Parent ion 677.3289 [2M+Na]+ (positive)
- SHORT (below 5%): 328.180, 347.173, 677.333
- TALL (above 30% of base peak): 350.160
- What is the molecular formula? C17H21N5O2
- Instrument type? Bruker timsTOF Pro 2
- Which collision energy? 20 eV
- Collision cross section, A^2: 246.0
